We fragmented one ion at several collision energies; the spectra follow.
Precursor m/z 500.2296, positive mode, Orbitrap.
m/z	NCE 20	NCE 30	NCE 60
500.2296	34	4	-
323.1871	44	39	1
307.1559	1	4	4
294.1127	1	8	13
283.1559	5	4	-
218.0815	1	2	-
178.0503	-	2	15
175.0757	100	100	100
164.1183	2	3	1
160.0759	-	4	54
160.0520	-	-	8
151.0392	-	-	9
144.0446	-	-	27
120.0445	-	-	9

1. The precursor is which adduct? [M+H]+
2. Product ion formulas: 323.1871 C19H23N4O+; 294.1127 C18H16NO3+; 178.0503 C9H8NO3+; 175.0757 C11H11O2+; 160.0759 C10H10NO+; 144.0446 C9H6NO+
3. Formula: C28H29N5O4
4. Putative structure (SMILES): COc1cccc2c1OC1(C)CC2NC(=O)N1c1cccc(C(=O)N2CCN(c3ccccn3)CC2)c1
